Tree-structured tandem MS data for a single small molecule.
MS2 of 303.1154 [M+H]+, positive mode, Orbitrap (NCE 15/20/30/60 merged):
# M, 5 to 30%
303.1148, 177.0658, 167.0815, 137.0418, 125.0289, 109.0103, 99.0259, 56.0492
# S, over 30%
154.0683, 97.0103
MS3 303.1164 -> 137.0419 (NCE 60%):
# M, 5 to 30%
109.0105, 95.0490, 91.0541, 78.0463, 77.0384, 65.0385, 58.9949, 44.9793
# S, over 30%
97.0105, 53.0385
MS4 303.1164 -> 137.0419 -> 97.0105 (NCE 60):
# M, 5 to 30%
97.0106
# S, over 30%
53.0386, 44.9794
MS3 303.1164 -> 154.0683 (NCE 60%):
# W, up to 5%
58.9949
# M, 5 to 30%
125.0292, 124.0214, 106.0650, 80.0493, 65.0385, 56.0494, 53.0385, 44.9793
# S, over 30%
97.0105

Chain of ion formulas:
C16H19N2O2S+ -(C8H10N2O2)-> C8H9S+ -(C3H4)-> C5H5S+
C16H19N2O2S+ -(C8H7NO2)-> C8H12NS+
FORMULA	C16H18N2O2S
SMILES	COc1cccc(NC(=O)NCC2(c3cccs3)CC2)c1
